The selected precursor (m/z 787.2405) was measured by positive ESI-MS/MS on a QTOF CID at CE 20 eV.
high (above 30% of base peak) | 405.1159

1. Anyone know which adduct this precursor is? [2M+Na]+
2. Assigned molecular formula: C17H17F3N4O3
3. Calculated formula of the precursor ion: C34H34F6N8NaO6+
